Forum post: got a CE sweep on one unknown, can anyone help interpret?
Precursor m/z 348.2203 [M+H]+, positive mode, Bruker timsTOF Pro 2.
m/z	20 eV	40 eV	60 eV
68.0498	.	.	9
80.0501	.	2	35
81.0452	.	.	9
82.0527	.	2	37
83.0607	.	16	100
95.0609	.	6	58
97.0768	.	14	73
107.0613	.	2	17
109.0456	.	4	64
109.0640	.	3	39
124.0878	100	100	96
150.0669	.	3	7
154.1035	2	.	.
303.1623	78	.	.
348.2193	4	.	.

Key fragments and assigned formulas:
303.1623 C16H20FN4O+, 109.0456 C7H6F+, 97.0768 C5H9N2+, 95.0609 C5H7N2+, 83.0607 C4H7N2+, 82.0527 C4H6N2+
Which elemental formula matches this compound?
C18H26FN5O
Annotation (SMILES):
CN(C)C(CNC(=O)NCCCc1cccc(F)c1)c1cnn(C)c1
